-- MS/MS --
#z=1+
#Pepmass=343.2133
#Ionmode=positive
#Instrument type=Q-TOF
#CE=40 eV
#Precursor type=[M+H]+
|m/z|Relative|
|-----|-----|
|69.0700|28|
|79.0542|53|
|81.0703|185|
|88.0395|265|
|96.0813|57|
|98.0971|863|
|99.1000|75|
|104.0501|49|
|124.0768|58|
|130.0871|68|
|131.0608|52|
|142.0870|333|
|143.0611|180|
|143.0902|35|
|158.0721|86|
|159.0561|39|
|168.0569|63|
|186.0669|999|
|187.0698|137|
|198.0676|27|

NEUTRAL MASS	342.2056
FORMULA	C19H26N4O2
PRECURSOR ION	C19H27N4O2+
SMILES	c1cccc(-n2cc(NC(=O)N3CCCC(OCCC)CC3)cn2)c1
